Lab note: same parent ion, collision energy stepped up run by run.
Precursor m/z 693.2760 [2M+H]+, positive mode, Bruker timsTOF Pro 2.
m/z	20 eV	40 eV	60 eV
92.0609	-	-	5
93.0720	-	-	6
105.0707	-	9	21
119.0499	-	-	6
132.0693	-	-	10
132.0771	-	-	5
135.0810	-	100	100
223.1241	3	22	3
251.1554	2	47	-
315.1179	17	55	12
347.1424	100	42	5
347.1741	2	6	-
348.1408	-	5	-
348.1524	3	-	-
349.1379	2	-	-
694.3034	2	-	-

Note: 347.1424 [C18H23N2O3S+] is the top peak at low CE, replaced by 135.0810 [C9H11O+] once the energy is high.
{"fragments": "347.1424 C18H23N2O3S+; 251.1554 C17H19N2+; 223.1241 C15H15N2+; 135.0810 C9H11O+; 105.0707 C8H9+", "formula": "C18H22N2O3S", "smiles": "COCc1ccc(CNc2cccc(N3CCCS3(=O)=O)c2)cc1"}
